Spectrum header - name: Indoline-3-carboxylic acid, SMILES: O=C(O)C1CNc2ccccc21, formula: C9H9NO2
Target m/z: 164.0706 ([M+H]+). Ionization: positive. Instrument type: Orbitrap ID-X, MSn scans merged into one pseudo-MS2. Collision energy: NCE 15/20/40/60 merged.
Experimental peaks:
65.0385 (19), 91.0541 (58, C7H7+), 117.0573 (6, C8H7N+), 118.0650 (100, C8H8N+), 164.0706 (10, C9H10NO2+)
